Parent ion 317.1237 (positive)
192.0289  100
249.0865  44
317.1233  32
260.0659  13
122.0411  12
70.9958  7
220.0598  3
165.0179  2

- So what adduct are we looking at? [M+H]+
- Which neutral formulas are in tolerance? C10H25ClN4OS2 (+1.9 ppm), C14H20O8 (+1.9 ppm), C16H17FN4S (+2.0 ppm), C13H15F3N4O2 (+5.4 ppm), C11H12N10O2 (+6.2 ppm); 52 CHNOPSFCl formulas within 10 ppm
- Neutral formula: C16H17FN4S
- Give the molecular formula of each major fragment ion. 249.0865 C13H14FN2S+, 220.0598 C12H11FNS+, 192.0289 C10H7FNS+
- Functional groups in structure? secondary amine, benzene ring, pyrazole, thiazole, aryl fluoride
- What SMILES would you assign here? c1cc(F)ccc1-c1nc(CNC(C)Cn2cccn2)cs1
- Which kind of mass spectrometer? Bruker timsTOF Pro 2
- Energy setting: stepped 20/40/60 eV
- Collision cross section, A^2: 174.9
